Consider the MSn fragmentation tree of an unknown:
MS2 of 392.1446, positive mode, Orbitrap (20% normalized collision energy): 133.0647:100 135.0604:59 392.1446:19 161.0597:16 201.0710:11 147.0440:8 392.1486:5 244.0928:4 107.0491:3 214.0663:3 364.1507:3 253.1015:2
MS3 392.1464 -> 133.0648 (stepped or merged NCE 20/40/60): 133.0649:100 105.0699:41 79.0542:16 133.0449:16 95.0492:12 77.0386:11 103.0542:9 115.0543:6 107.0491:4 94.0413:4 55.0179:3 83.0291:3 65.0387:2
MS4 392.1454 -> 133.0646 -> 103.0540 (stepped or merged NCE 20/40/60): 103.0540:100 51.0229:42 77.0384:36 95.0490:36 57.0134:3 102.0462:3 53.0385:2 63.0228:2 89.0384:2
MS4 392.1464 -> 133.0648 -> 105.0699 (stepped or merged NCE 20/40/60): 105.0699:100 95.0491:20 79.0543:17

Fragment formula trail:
C24H20F2NO2+ -(C15H11F2NO)-> C9H9O+ -(CH2O)-> C8H7+
C24H20F2NO2+ -(C15H11F2NO)-> C9H9O+ -(CO)-> C8H9+
ADDUCT	[M+H-H2O]+
FORMULA	C24H21F2NO3
SMILES	O=C1C(CCC(O)c2ccc(F)cc2)C(c2ccc(O)cc2)N1c1ccc(F)cc1
NAME	Ezetimibe
